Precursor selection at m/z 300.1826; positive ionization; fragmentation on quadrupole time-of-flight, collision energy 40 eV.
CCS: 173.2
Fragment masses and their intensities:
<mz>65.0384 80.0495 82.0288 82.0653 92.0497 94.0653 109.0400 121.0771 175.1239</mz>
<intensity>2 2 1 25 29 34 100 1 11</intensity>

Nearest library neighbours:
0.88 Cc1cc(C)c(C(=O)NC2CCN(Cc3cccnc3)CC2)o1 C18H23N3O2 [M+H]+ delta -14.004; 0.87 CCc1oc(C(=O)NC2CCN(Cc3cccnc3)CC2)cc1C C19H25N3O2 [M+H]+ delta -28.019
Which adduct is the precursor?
[M+H]+
Neutral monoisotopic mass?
299.1746
Molecular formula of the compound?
C16H21N5O
Formula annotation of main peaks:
175.1239 C11H15N2+, 109.0400 C5H5N2O+, 94.0653 C6H8N+, 92.0497 C6H6N+, 82.0653 C5H8N+
Can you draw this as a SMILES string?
N(C(=O)c1cnn(C)c1)C1CCN(Cc2cccnc2)CC1
Proper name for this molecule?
1-methyl-N-{1-[(pyridin-3-yl)methyl]piperidin-4-yl}-1H-pyrazole-4-carboxamide
